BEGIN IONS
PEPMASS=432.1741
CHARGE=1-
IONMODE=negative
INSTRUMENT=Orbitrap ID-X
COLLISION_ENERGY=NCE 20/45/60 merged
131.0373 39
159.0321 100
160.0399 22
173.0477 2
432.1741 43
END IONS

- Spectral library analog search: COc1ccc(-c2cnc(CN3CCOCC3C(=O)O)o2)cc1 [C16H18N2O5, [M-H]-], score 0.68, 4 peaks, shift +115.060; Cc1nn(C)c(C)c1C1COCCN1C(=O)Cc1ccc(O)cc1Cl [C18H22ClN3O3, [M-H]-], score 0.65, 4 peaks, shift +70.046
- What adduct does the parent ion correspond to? [M-H]-
- Exact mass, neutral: 433.1824
- Formula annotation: C25H27N3O2S
- Which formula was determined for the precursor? C25H26N3O2S-
- What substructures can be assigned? tertiary amine, aniline nitrogen, benzene ring, pyridine, piperazine, thiophene
- Molecular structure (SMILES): O=c1ccc2ccc(OCCCCN3CCN(c4cccc5sccc45)CC3)cc2[nH]1
- Name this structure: Brexpiprazole
